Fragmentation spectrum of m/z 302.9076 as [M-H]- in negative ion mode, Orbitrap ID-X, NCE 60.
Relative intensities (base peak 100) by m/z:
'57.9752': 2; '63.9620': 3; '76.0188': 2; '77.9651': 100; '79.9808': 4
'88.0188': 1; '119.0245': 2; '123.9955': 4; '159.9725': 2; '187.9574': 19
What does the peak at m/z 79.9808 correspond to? H2NO2S-
Candidate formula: C6H6Cl2N2O4S2
Likely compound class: Benzene and substituted derivatives / Benzenesulfonamides
Q: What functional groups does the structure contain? sulfonamide, benzene ring, aryl chloride
Identify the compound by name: dichlorphenamide
Q: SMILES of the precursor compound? NS(=O)(=O)c1cc(Cl)c(Cl)c(S(N)(=O)=O)c1
